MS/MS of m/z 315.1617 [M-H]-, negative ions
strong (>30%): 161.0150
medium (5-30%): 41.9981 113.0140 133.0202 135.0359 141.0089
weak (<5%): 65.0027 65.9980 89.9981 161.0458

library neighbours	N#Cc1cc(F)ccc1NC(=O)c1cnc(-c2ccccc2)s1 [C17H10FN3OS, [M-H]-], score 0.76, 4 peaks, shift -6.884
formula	C17H21FN4O
groups	tertiary amine; nitrile; urea; benzene ring; pyrrolidine; aryl fluoride
smiles	N#Cc1cc(NC(=O)N2CCC(CN3CCCC3)C2)ccc1F
instrument	Orbitrap ID-X
collision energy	60% (normalized)
